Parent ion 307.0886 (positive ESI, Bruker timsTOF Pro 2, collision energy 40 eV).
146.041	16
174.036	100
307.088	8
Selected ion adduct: [M+H-NH3]+
How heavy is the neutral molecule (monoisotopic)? 323.1070
Formula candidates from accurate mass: C18H14FN3O2 (+2.7 ppm), C13H14F5N3O (+6.7 ppm), C11H19F2N5S2 (+8.9 ppm); 55 CHNOPSFCl formulas within 10 ppm
Composition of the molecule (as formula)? C18H14FN3O2
Fragment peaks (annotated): 174.036 C10H5FNO+, 146.041 C9H5FN+
SMILES: Cc1cccc(NC(=O)c2cc(F)cc3cccnc23)c1C(N)=O
Common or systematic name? N-(2-carbamoyl-3-methylphenyl)-6-fluoroquinoline-8-carboxamide
